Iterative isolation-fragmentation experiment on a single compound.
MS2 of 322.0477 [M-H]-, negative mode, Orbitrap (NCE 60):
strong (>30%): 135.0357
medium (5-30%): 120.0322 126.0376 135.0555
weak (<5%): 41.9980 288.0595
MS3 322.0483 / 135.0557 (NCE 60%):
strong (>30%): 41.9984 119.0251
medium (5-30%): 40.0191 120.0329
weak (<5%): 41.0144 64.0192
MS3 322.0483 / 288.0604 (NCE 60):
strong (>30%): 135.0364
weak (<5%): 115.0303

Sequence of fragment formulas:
C14H13FN3OS2-, minus H2S gives C14H11FN3OS-
{"formula": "C14H14FN3OS2", "smiles": "Cc1sc(NC(=S)Nc2ccc(F)cc2)c(C(N)=O)c1C"}
